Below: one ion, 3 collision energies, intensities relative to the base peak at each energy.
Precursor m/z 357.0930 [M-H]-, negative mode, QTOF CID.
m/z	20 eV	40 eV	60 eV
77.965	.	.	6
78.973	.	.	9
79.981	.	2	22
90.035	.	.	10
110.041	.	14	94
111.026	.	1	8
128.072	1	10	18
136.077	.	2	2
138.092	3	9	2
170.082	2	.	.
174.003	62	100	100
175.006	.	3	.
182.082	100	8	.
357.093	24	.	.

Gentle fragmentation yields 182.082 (C9H12NO3-) as the main ion, while stronger fragmentation makes 174.003 (C6H5FNO2S-) the main ion.
Q: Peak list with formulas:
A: 182.082 C9H12NO3-, 174.003 C6H5FNO2S-, 128.072 C6H10NO2-, 79.981 H2NO2S-
Q: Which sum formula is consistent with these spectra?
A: C15H19FN2O5S
Q: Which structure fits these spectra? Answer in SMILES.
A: O=C(CCNS(=O)(=O)c1ccc(F)cc1)NC(CC1CC1)C(=O)O
Q: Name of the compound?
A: 3-cyclopropyl-2-[3-(4-fluorobenzenesulfonamido)propanamido]propanoic acid
